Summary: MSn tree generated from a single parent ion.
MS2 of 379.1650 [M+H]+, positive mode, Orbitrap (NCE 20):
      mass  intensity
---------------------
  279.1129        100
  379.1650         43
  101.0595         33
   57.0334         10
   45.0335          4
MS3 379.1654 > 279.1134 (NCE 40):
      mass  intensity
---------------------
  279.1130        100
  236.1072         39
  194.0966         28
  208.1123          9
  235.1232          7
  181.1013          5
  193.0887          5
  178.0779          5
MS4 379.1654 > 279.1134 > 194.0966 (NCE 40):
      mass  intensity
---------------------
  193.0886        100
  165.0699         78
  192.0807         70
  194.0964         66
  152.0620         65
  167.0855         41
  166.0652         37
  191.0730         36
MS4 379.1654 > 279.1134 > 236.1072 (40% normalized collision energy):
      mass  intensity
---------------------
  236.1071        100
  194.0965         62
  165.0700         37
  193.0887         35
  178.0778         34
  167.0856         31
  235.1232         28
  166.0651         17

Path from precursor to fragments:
C22H23N2O4+ -(C5H8O2)-> C17H15N2O2+ -(CHNO)-> C16H14NO+
Q: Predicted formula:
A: C22H22N2O4
Q: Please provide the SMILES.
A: C1CC1C#Cc1ccc2c(c1)CCn1c-2cc(OCC2COCCO2)nc1=O
